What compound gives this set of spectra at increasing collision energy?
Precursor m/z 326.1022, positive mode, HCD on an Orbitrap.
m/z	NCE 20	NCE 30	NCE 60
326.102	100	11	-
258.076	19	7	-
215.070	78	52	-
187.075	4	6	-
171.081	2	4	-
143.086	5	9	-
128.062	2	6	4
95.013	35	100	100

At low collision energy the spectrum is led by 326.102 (C18H16NO5+); at high energy, 95.013 (C5H3O2+) takes over.
Give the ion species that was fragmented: [M+H]+
Formula: C18H15NO5
Give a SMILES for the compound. O=C(NCCc1ccc(OC(=O)c2ccco2)cc1)c1ccco1
What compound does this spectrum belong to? 4-[2-(2-furoylamino)ethyl]phenyl 2-furoate
